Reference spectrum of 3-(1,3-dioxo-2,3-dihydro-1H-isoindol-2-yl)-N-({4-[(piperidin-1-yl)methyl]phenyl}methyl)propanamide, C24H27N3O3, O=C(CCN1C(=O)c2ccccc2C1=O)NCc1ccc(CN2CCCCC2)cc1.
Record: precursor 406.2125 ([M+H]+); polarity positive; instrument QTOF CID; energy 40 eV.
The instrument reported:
84.0809:0.021
119.0732:0.047
120.0811:0.071
156.0813:0.042
160.0400:1.000
174.0919:0.056
188.1441:0.026
202.0507:0.449
261.1029:0.039
303.1132:0.047
321.1238:0.103
